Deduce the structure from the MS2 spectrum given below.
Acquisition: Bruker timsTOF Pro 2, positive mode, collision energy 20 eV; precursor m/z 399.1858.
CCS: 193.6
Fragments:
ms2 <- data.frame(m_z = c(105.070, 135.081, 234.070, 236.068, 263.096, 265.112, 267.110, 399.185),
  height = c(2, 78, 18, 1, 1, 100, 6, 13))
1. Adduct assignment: [M+H]+
2. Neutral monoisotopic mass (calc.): 398.1776
3. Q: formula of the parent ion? C21H27N4O2S+
4. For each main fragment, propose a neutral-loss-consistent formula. 265.112 C12H17N4OS+; 234.070 C11H12N3OS+; 135.081 C9H11O+
5. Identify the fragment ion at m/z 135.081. C9H11O+
6. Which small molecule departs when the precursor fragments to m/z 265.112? C9H10O
7. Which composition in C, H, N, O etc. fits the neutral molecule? C21H26N4O2S
8. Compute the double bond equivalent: 11
9. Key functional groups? methoxy; tertiary amine; benzene ring; thiazole
10. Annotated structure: COc1ccccc1C(C)N(C)Cc1csc(-c2c(C)c(C)nn(C)c2=O)n1
